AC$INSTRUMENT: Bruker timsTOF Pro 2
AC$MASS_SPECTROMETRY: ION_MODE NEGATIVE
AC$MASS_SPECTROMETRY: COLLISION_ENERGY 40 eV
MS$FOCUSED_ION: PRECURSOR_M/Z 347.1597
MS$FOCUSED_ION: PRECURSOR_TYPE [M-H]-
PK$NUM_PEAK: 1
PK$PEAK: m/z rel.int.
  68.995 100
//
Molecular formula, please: C16H23F3N2O3. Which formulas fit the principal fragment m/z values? 68.995 CF3-. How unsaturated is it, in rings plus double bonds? 5. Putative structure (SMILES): FC(F)(F)C(=O)NC1CCOC1C1CCN(C(=O)CCC=C)CC1.
